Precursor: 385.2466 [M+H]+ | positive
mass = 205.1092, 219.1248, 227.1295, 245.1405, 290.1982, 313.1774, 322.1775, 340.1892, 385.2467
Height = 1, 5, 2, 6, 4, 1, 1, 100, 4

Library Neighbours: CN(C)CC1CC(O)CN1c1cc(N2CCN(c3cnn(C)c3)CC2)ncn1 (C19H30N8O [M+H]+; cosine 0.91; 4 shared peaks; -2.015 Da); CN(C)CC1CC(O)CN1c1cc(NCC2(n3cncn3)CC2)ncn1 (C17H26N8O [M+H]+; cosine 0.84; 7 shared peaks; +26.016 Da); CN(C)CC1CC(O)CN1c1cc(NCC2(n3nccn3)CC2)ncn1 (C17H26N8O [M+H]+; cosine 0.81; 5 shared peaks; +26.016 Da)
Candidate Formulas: C17H37ClN2O5 (+0.6 ppm), C19H28N8O (+1.9 ppm), C20H36ClF3O (-3.5 ppm), C17H38FN2O2PS (+4.6 ppm), C20H39ClF2S (-9.3 ppm); 45 CHNOPSFCl formulas within 10 ppm
Formula: C19H28N8O
Fragments: 340.1892 C17H22N7O+, 290.1982 C15H24N5O+, 245.1405 C13H17N4O+, 219.1248 C11H15N4O+
Rdbe: 10
Smiles: C1CN(c2cc(N3CC(O)CC3CN(C)C)ncn2)CCN1c1ccnnc1
Instrument: Bruker timsTOF Pro 2
Collision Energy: 40 eV
Ccs: 180.4
